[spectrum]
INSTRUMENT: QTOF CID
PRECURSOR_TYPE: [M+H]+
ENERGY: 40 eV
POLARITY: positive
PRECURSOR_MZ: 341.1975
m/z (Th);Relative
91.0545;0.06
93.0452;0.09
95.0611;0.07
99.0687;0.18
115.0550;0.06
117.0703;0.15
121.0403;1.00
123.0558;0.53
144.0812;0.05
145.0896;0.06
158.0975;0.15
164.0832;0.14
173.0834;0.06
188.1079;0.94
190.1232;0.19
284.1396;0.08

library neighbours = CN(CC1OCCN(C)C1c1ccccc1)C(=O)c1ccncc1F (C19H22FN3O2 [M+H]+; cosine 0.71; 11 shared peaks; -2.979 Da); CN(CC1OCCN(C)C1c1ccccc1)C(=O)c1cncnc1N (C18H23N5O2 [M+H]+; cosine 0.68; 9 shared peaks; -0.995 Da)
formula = C19H24N4O2
groups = amide, tertiary amine, benzene ring, morpholine
smiles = Cc1nnccc1C(=O)N(C)CC1OCCN(C)C1c1ccccc1
